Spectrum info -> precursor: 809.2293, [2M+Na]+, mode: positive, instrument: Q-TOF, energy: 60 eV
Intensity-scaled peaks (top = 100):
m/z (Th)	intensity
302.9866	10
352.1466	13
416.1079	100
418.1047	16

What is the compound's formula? C18H23N3O3S2. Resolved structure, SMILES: C1CCCC(NC(=O)CS(=O)(=O)Cc2nnc(-c3ccccc3)s2)C1C.
